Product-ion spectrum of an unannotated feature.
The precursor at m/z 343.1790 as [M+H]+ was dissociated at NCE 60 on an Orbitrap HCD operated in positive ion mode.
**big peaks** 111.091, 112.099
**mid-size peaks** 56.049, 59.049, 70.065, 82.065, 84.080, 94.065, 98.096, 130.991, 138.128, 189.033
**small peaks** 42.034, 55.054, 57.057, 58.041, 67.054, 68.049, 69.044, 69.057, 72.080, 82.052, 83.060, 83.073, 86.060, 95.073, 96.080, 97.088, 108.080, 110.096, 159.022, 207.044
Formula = C15H26N4O3S
Groups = methoxy; tertiary amine; sulfonamide; pyrrolidine; pyrazole
Smiles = COCCn1cc(S(=O)(=O)N2CC(N3CCCC3)CC2C)cn1
